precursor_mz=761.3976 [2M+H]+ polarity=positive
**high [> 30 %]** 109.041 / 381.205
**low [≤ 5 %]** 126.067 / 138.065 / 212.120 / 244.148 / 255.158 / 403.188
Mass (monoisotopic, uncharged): 380.1961. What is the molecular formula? C20H24N6O2. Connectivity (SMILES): Cn1cnc(C(=O)N2CCC(C3OCCC3Nc3ccc(C#N)cn3)CC2)c1. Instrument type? Bruker timsTOF Pro 2. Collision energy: 60 eV. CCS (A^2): 261.7.
